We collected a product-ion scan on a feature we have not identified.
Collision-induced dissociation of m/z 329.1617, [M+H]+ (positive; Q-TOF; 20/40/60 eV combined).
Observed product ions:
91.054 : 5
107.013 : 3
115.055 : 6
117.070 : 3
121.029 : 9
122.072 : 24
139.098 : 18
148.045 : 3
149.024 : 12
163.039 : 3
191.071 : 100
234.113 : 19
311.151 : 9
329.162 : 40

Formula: C17H20N4O3
Smiles: CC1(C)Cc2ccc(C(=O)NCCNc3ncccn3)c(O)c2O1
Name: 7-hydroxy-2,2-dimethyl-N-{2-[(pyrimidin-2-yl)amino]ethyl}-2,3-dihydro-1-benzofuran-6-carboxamide
